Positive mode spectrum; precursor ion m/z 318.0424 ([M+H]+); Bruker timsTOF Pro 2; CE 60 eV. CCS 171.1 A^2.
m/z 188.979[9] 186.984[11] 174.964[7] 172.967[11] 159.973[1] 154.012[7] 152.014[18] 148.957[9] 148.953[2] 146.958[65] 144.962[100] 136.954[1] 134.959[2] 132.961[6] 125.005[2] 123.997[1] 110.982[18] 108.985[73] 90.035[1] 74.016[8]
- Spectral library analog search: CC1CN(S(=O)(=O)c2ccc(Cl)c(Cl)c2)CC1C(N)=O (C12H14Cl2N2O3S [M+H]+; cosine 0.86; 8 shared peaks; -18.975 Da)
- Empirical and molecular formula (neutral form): C12H13Cl2N3O3
- Assigned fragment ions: 186.984 C7H5Cl2N2+, 144.962 C6H3Cl2+, 108.985 C6H2Cl+, 74.016 C6H2+
- Best-matching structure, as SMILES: n1c(-c2cc(Cl)cc(Cl)c2)noc1NCC(O)COC
- Annotated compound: 1-{[3-(3,5-dichlorophenyl)-1,2,4-oxadiazol-5-yl]amino}-3-methoxypropan-2-ol
